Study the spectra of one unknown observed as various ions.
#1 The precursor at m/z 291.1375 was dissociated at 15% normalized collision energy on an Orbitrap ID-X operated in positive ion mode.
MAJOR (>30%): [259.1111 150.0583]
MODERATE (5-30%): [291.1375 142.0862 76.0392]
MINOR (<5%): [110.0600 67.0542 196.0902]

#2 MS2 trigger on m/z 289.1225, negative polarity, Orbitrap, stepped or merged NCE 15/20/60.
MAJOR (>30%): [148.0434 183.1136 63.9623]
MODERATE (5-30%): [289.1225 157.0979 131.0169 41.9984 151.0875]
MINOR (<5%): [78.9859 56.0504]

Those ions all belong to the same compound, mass 290.1302 from 291.1375 as [M+H]+, 290.1298 from 289.1225 as [M-H]-.
formula	C12H22N2O4S
fragments	from the [M-H]- precursor, 183.1136 C9H15N2O2-; 157.0979 C7H13N2O2-; 148.0434 C5H10NO2S-; 131.0169 C5H7O2S-; 63.9623 O2S-
smiles	COC1(CNC(=O)N2CCS(=O)(=O)CC2C)CCC1
